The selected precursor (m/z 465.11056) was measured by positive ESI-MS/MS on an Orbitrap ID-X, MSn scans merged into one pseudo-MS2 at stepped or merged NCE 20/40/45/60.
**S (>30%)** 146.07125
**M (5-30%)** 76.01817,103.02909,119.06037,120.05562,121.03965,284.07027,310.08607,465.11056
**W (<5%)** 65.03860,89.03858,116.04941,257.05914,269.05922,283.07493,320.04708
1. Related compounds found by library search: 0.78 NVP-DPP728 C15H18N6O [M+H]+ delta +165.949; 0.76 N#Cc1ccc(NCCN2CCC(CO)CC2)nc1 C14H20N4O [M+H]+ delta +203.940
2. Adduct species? [M+H]+
3. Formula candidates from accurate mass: C22H18Cl2N8 (+0.3 ppm), C12H27Cl2N8O3PS (-1.9 ppm), C19H23F2O9P (-3.2 ppm), C11H25ClF4N6O3S2 (-4.6 ppm); 200 CHNOPSFCl formulas within 5 ppm
4. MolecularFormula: C22H18Cl2N8
5. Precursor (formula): C22H19Cl2N8+
6. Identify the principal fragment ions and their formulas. 320.04708 C14H12Cl2N5+; 310.08607 C16H13ClN5+; 284.07027 C14H11ClN5+; 146.07125 C8H8N3+; 120.05562 C6H6N3+; 119.06037 C7H7N2+; 103.02909 C6H3N2+; 76.01817 C5H2N+
7. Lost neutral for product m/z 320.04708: C8H7N3
8. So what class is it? Diazines / Pyrimidines and pyrimidine derivatives
9. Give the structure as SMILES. Cc1cnc(-c2cnc(NCCNc3ccc(C#N)cn3)nc2-c2ccc(Cl)cc2Cl)[nH]1
